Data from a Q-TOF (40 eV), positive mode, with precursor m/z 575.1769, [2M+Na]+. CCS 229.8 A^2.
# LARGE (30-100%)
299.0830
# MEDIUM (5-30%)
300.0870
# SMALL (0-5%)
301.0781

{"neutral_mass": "276.0932", "formula": "C14H16N2O2S", "precursor_ion": "C28H32N4NaO4S2+"}
